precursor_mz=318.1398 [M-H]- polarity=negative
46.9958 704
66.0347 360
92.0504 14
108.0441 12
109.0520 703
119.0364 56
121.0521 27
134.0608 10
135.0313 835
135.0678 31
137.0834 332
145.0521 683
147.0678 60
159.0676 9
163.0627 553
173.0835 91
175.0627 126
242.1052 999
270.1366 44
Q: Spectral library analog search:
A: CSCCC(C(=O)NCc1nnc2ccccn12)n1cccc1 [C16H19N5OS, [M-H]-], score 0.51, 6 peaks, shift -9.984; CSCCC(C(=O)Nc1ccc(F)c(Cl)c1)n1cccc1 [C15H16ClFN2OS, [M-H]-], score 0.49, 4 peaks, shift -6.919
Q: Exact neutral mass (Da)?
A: 319.1467
Q: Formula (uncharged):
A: C15H21N5OS
Q: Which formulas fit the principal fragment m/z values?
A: 242.1052 C12H12N5O-; 135.0313 C5H3N4O-; 46.9958 CH3S-
Q: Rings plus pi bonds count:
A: 8
Q: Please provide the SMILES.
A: CSCCC(C(=O)Nc1n[nH]c(C2CCC2)n1)n1cccc1
Q: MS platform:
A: Orbitrap ID-X
Q: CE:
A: NCE 60%
